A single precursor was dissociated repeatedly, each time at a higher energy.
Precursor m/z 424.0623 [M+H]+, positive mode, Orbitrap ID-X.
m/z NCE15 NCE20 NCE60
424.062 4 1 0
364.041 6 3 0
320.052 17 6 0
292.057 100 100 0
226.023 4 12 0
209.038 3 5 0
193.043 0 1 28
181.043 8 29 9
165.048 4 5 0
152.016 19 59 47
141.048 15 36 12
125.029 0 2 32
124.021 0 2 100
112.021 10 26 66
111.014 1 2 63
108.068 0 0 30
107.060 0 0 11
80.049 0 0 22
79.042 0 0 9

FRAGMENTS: 320.052 C14H14N3O2S2+; 226.023 C9H10N2OS2+; 193.043 C9H9N2OS+; 181.043 C8H9N2OS+; 152.016 C7H6NOS+; 141.048 C6H9N2S+; 125.029 C6H7NS+; 124.021 C6H6NS+
FORMULA: C17H17N3O6S2
NAME: cephapirin
SMILES: CC(=O)OCC1=C(C(=O)O)N2C(=O)C(NC(=O)CSc3ccncc3)C2SC1
